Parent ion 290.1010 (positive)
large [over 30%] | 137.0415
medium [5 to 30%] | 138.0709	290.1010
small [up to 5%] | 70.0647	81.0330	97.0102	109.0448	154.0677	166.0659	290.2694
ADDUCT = [M+H-H2O]+
CANDIDATE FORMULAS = C16H18FNO2S (+0.2 ppm), C8H20ClF2N5OS (-0.7 ppm), C10H18ClN5O4 (-1.4 ppm), C11H19ClFN5S (+3.0 ppm), C19H17NOS (+3.9 ppm); 19 CHNOPSFCl formulas within 5 ppm
FORMULA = C16H18FNO2S
PRECURSOR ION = C16H17FNOS+
FRAGMENTS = 154.0677 C8H12NS+, 138.0709 C8H9FN+, 137.0415 C8H9S+
SMILES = CC(O)(CNC(=O)Cc1ccc(F)cc1)Cc1ccsc1
INSTRUMENT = Orbitrap ID-X
COLLISION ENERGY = NCE 20
